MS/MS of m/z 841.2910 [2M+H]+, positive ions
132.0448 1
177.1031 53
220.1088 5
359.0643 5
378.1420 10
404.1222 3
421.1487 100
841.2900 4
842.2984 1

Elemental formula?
C20H19F3N4O3
Ring/double-bond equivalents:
12
Candidate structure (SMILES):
CN(C)C(=O)Nc1cccc(CNC(=O)c2cc3c(OC(F)(F)F)cccc3[nH]2)c1
Putative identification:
N-({3-[(dimethylcarbamoyl)amino]phenyl}methyl)-4-(trifluoromethoxy)-1H-indole-2-carboxamide
Instrument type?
Bruker timsTOF Pro 2
Which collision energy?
stepped 20/40/60 eV
Collision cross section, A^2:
262.1
